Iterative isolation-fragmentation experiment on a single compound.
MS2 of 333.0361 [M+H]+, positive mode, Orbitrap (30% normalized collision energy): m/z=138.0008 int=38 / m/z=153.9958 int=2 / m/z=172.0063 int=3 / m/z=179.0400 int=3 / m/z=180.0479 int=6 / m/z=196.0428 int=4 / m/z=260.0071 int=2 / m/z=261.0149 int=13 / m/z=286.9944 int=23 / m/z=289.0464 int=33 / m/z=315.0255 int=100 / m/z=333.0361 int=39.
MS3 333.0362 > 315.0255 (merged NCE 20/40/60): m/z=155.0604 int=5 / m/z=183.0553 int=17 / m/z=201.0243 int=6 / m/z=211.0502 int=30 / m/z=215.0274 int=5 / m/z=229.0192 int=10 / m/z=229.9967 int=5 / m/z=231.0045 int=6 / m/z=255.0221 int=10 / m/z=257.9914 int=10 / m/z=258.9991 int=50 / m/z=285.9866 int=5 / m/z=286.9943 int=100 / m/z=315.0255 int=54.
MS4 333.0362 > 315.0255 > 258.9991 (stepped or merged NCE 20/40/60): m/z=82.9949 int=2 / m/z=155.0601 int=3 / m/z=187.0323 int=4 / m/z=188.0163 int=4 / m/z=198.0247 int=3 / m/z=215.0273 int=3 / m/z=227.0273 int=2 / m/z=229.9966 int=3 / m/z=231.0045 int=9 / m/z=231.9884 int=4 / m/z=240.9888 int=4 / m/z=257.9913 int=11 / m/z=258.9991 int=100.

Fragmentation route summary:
C15H13N2O3S2+ -(H2O)-> C15H11N2O2S2+ -(C3H4O)-> C12H7N2OS2+
{"formula": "C15H12N2O3S2", "name": "2-[(6-ethoxy-1,3-benzothiazol-2-yl)sulfanyl]nicotinic acid", "smiles": "O=C(O)c1cccnc1Sc1nc2ccc(OCC)cc2s1"}
